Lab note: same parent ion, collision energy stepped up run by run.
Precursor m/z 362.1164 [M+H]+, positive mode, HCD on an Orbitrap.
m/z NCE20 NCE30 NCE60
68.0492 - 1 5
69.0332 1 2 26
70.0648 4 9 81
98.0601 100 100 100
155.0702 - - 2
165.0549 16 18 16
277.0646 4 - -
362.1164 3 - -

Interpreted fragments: 165.0549 C9H9O3+; 98.0601 C5H8NO+; 70.0648 C4H8N+; 69.0332 C4H5O+. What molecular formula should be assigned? C17H19N3O4S. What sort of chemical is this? Methoxybenzenes. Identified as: 3,4-dimethoxy-N-[(2-oxopyrrolidin-1-yl)methyl]-N-(1,3-thiazol-2-yl)benzamide. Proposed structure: COc1ccc(C(=O)N(CN2CCCC2=O)c2nccs2)cc1OC.
